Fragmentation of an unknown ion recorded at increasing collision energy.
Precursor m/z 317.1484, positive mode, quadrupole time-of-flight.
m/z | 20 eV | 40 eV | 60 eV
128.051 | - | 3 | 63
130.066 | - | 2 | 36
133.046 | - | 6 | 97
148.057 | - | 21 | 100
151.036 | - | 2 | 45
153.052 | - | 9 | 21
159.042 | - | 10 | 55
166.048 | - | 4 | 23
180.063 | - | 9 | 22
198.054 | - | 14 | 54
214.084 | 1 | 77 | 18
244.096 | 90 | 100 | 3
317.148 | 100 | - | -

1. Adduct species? [M+H]+
2. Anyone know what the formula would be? C15H19F3N2O2
3. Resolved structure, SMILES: CCNC(=O)CN1CCOC(c2ccccc2C(F)(F)F)C1
4. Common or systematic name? N-ethyl-2-{2-[2-(trifluoromethyl)phenyl]morpholin-4-yl}acetamide
